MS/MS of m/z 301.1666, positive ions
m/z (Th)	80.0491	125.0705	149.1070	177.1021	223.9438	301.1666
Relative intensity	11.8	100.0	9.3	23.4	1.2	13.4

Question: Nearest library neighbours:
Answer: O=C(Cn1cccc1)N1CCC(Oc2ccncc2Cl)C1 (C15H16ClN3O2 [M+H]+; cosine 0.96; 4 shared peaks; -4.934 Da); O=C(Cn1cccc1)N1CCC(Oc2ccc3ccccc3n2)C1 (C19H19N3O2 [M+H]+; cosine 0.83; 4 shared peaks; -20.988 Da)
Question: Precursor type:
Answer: [M+H]+
Question: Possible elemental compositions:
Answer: C16H20N4O2 (+2.3 ppm), C12H25FO7 (+3.0 ppm), C14H25N2O3P (-3.2 ppm), C16H28OS2 (+3.9 ppm), C8H24N6O4S (+4.5 ppm); 12 CHNOPSFCl formulas within 5 ppm
Question: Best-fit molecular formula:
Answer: C16H20N4O2
Question: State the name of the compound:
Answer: 1-{3-[(2,6-dimethylpyrimidin-4-yl)oxy]pyrrolidin-1-yl}-2-(1H-pyrrol-1-yl)ethan-1-one
Question: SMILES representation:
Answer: c1cccn1CC(=O)N1CCC(Oc2cc(C)nc(C)n2)C1
Question: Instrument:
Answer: Orbitrap ID-X
Question: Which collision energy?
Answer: NCE 20%
